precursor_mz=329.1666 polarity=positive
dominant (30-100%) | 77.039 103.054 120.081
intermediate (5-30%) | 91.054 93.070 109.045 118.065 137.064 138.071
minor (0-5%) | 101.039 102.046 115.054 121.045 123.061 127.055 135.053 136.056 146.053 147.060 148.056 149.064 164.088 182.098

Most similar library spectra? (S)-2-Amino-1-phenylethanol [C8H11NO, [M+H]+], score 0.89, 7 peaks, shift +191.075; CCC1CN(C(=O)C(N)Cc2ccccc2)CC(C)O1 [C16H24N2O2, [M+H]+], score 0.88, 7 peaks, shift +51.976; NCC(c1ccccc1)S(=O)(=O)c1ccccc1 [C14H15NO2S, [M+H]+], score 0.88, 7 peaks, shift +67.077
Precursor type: [M+H]+
Calc. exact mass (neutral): 328.1587
Formula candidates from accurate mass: C12H21FN8S (-0.2 ppm), C13H27Cl2FN4 (-1.1 ppm), C19H21FN2O2 (+1.9 ppm), C11H20N8O4 (-4.4 ppm); 43 CHNOPSFCl formulas within 10 ppm
Molecular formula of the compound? C19H21FN2O2
Main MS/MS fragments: 137.064 C8H8FN+, 120.081 C8H10N+, 118.065 C8H8N+, 109.045 C7H6F+, 103.054 C8H7+, 93.070 C7H9+, 91.054 C7H7+, 77.039 C6H5+
Structure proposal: NC(Cc1ccccc1)C(=O)N1CCOC(c2cccc(F)c2)C1
So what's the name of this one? (2S)-2-amino-1-[2-(3-fluorophenyl)morpholin-4-yl]-3-phenylpropan-1-one
Instrument: Bruker timsTOF Pro 2
CE: 60 eV
CCS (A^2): 184.3
